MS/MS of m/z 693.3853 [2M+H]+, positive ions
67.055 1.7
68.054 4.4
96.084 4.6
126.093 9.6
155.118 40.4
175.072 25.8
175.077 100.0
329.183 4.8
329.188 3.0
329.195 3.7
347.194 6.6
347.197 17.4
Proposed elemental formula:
C19H26N2O4
Determine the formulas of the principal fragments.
347.197 C19H27N2O4+, 175.077 C11H11O2+, 155.118 C8H15N2O+
Enter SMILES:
O=C(c1cccc2c1OCC2(C)C)N1CCCC(O)(CC(=O)NC)C1
Instrument:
Bruker timsTOF Pro 2
Which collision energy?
60 eV
CCS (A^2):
271.0
